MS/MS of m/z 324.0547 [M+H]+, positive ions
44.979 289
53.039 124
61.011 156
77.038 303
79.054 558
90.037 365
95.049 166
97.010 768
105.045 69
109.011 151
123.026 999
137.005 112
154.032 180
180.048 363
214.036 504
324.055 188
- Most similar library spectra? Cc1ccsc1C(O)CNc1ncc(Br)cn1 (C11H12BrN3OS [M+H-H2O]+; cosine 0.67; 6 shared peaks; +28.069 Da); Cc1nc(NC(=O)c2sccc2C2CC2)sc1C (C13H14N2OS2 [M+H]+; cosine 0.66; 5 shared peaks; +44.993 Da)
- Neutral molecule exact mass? 323.0472
- Give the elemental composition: C15H17NOS3
- Exercise: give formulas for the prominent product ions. 214.036 C9H12NOS2+, 123.026 C7H7S+, 97.010 C5H5S+
- Which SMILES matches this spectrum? O=C(Cc1cccs1)N1CCSC(c2cccs2)CC1
- Instrument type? Orbitrap ID-X, MSn scans merged into one pseudo-MS2
- Collision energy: merged NCE 15/20/40/60
